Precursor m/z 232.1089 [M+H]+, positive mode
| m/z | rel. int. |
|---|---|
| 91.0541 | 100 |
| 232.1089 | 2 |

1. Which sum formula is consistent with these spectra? C12H13N3O2
2. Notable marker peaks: 91.0541 = benzyl/tropylium
3. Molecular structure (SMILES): Cc1cc(C(=O)NNCc2ccccc2)no1
4. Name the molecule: isocarboxazid
5. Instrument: Orbitrap ID-X
6. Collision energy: 15% (normalized)
